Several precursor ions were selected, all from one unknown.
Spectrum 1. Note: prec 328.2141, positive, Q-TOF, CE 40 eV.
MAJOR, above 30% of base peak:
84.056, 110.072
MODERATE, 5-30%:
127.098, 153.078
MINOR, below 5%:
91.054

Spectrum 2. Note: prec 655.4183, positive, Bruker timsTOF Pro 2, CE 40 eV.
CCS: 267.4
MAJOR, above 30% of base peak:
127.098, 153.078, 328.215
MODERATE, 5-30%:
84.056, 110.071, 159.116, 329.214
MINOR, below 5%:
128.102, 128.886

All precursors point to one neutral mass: 327.2068 from 328.2141 as [M+H]+; 327.2055 from 655.4183 as [2M+H]+.
Q: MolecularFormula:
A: C18H25N5O
Q: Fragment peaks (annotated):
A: from the [M+H]+ precursor, 153.078 C6H9N4O+; 127.098 C5H11N4+; 110.072 C5H8N3+; 91.054 C7H7+; 84.056 C3H6N3+
Q: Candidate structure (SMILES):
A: C(C)(NC(=O)NC1CCC(c2ccccc2)CC1)c1nncn1C
